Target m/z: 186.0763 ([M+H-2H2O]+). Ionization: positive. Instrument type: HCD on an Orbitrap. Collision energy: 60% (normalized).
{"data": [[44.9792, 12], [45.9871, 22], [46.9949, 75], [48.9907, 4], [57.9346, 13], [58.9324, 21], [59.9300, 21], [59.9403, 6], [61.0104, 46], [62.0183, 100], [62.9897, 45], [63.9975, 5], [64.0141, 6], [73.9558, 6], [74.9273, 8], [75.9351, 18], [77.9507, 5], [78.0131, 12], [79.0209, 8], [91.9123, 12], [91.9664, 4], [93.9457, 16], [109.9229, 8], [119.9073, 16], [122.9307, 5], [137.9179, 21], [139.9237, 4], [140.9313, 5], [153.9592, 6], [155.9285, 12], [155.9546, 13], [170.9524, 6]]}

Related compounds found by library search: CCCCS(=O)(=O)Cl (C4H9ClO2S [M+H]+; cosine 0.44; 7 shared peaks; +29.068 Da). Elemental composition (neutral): C8H15NO6. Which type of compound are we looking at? Carbohydrates and carbohydrate conjugates. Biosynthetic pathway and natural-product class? Carbohydrates > Aminosugars and aminoglycosides. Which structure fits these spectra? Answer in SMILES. CC(=O)NC1C(O)OC(CO)C(O)C1O. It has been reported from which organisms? Homo sapiens, Escherichia coli, Caenorhabditis elegans.
